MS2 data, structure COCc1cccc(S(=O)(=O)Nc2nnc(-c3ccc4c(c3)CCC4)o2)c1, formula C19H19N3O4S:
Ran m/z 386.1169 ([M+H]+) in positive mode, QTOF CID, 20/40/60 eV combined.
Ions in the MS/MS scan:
- (89.039) 91 <C7H5+>
- (121.065) 44 <C8H9O+>
- (145.066) 29
- (191.086) 20
- (200.082) 22 <C11H10N3O+>
- (201.090) 36
- (354.091) 55 <C18H16N3O3S+>
- (386.118) 100 <C19H20N3O4S+>
Collision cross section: 197.6
